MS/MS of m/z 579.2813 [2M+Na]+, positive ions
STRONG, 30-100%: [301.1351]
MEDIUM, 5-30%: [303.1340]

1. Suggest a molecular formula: C15H22N2OS
2. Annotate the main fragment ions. 301.1351 C15H22N2NaOS+
3. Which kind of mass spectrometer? Bruker timsTOF Pro 2
4. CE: 40 eV
5. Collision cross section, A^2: 241.1
